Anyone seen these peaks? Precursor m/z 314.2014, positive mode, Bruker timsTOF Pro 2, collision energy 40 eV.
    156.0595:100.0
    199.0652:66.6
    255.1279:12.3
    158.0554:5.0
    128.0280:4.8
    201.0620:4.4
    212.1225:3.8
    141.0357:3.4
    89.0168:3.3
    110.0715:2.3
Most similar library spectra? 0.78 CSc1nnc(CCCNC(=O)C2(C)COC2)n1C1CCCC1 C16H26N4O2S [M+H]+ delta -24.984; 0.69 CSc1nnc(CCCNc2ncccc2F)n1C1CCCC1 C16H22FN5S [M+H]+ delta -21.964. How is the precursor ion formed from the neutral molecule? [M+H]+. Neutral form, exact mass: 313.1936. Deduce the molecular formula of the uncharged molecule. C14H27N5OS. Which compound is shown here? 1-{3-[4-(2-methylpropyl)-5-(methylsulfanyl)-4H-1,2,4-triazol-3-yl]propyl}-3-(propan-2-yl)urea. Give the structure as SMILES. C(=O)(NCCCc1nnc(SC)n1CC(C)C)NC(C)C.
